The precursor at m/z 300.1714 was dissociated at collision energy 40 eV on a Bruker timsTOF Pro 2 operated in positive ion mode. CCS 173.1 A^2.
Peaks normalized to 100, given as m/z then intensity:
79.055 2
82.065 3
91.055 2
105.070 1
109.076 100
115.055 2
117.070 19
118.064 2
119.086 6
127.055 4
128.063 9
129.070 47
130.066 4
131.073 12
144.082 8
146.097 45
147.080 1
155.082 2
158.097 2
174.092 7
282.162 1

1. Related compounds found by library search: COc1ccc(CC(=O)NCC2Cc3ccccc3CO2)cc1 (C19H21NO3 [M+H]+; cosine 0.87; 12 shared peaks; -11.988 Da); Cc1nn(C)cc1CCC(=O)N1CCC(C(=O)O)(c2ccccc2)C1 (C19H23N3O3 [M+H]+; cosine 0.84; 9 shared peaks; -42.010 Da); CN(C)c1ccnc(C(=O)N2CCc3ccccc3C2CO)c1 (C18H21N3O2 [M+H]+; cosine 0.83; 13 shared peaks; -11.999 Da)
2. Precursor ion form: [M+H]+
3. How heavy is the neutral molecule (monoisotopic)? 299.1634
4. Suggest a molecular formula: C17H21N3O2
5. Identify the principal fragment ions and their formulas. 174.092 C11H12NO+; 146.097 C10H12N+; 144.082 C10H10N+; 131.073 C9H9N+; 129.070 C10H9+; 128.063 C10H8+; 117.070 C9H9+; 109.076 C6H9N2+
6. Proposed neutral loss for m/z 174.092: C6H10N2O
7. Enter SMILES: Cc1cc(C)n(CC(=O)N2CCc3ccccc3C2CO)n1
